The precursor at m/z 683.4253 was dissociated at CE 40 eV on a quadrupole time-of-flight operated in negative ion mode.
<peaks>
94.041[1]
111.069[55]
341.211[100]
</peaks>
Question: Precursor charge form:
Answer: [2M-H]-
Question: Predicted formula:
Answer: C18H26N6O
Question: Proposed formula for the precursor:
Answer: C36H51N12O2-
Question: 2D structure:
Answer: CC(NC(=O)NCC1CCN(Cc2ccccc2)CC1)c1nc[nH]n1
